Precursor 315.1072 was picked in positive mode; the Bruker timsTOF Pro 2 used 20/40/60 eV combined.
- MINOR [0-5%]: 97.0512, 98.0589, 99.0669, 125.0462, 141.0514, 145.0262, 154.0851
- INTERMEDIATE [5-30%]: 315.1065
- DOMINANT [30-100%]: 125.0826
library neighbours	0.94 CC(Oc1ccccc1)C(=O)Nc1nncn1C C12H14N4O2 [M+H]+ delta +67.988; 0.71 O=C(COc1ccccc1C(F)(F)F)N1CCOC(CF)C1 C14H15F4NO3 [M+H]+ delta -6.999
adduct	[M+H]+
neutral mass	314.0991
formula	C13H13F3N4O2
smiles	CC(Oc1ccc(C(F)(F)F)cc1)C(=O)Nc1nncn1C
